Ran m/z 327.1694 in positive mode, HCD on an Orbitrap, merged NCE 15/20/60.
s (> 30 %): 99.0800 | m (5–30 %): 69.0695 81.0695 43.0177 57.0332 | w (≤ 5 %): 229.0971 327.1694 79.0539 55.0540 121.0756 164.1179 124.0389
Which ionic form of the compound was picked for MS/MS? [M+H]+
Which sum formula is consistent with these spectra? C19H22N2O3
Give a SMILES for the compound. CN(C(=O)c1ccc(OCC2CCOCC2)nc1)c1ccccc1
